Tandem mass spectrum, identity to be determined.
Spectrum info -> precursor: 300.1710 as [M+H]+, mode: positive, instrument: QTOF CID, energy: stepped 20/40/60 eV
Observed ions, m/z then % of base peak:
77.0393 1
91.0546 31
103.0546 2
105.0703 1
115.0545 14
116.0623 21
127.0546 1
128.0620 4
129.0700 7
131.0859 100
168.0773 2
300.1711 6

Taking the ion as [M+H]+, the neutral mass is 300.1710 - 1.0073 = 299.1637 Da.
22 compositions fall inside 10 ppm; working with C17H21N3O2 (+1.2 ppm; RDBE 9).
How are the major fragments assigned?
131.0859 C10H11+, loss of C7H11N3O2
129.0700 C10H9+, loss of C7H13N3O2
128.0620 C10H8+, loss of C7H14N3O2
116.0623 C9H8+, loss of C8H14N3O2
115.0545 C9H7+, loss of C8H15N3O2
91.0546 C7H7+, loss of C10H15N3O2; benzyl/tropylium
All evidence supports C17H21N3O2 with the connectivity O=C1NCC2CN(Cc3cccc(C4CC4)c3)CCN2C1=O.
